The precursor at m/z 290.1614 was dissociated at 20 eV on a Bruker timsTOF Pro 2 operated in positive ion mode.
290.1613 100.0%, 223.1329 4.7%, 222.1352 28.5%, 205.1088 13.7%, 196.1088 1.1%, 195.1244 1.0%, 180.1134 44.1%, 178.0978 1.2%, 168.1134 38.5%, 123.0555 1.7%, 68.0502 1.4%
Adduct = [M+H]+
Formula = C14H19N5O2
Precursor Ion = C14H20N5O2+
Fragments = 222.1352 C10H16N5O+; 180.1134 C9H14N3O+; 168.1134 C8H14N3O+
Smiles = CC(C)(C)C(=O)Nc1cnn(Cc2noc(C3CC3)n2)c1
Name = N-{1-[(5-cyclopropyl-1,2,4-oxadiazol-3-yl)methyl]-1H-pyrazol-4-yl}-2,2-dimethylpropanamide
